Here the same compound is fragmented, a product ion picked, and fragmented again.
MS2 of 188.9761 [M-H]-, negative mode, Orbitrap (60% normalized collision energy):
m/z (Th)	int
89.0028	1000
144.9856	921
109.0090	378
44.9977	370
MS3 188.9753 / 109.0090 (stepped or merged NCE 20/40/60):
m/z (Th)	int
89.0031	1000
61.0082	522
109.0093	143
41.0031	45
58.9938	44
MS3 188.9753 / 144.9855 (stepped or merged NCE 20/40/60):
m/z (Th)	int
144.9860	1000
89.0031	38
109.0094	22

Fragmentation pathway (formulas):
C7H3ClFO3-, minus CHClO2 gives C6H2FO-
C7H3ClFO3-, minus CO2 gives C6H3ClFO-
FORMULA: C7H4ClFO3
SMILES: O=C(O)c1cc(F)c(O)c(Cl)c1
NAME: 3-chloro-5-fluoro-4-hydroxybenzoic acid
